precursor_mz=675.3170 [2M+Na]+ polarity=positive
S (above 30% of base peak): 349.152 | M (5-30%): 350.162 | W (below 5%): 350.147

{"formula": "C19H22N2O3", "fragments": "349.152 C19H22N2NaO3+", "rdbe": "10", "instrument": "Bruker timsTOF Pro 2", "collision_energy": "40 eV", "ccs": "250.4"}
